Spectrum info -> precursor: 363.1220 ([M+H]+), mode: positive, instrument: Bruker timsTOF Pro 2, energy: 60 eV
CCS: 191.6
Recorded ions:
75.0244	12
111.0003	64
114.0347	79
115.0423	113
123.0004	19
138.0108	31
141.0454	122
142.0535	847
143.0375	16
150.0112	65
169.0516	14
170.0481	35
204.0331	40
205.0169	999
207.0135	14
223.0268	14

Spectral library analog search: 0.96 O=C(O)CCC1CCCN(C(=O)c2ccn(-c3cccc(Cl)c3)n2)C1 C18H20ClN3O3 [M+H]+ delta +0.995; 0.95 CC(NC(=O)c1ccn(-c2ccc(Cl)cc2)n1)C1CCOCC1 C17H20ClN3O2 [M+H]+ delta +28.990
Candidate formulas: C17H19ClN4O3 (+0.4 ppm), C15H18N6O3S (-3.8 ppm), C17H22Cl2F2N2 (+5.3 ppm), C10H21F2N4O6P (-5.4 ppm), C13H20F5N2O2P (-9.8 ppm); 113 CHNOPSFCl formulas within 10 ppm
Molecular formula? C17H19ClN4O3
What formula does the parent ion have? C17H20ClN4O3+
Product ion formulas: 205.0169 C10H6ClN2O+, 141.0454 C9H5N2+, 111.0003 C6H4Cl+
Anyone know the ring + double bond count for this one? 10
Top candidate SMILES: CC(C)NC(=O)OC1CN(C(=O)c2ccn(-c3ccccc3Cl)n2)C1
